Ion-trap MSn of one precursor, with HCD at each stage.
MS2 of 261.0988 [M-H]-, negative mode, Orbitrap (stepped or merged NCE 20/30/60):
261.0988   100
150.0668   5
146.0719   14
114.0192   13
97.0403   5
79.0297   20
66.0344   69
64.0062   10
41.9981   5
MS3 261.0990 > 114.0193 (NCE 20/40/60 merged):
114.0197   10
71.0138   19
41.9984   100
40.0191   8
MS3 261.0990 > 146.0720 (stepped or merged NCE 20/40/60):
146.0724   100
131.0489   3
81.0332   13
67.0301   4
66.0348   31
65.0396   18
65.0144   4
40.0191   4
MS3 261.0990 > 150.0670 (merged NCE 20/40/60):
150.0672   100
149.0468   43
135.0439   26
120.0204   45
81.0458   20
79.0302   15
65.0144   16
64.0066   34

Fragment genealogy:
C12H13N4O3- -(C8H9N3)-> C4H4NO3-
C12H13N4O3- -(C4H5NO3)-> C8H8N3-
C12H13N4O3- -(C5H5NO2)-> C7H8N3O-
Question: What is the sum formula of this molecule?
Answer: C12H14N4O3
Question: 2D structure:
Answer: CC(NC(=O)c1cnn(C)c1-n1cccc1)C(=O)O
